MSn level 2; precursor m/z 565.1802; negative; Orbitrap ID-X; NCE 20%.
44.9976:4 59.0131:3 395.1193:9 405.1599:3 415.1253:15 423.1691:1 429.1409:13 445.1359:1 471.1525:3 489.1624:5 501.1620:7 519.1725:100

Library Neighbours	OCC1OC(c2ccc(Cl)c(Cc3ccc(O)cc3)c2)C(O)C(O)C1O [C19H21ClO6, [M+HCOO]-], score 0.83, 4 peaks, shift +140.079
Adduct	[M+HCOO]-
Formula	C26H27F3N2O6
Smiles	c1c(F)c(NC(=O)C2(c3ccc4c(c3)OC(F)(F)O4)CC2)cc2cc(C(C)(C)CO)n(CC(O)CO)c12
Name	Tezacaftor
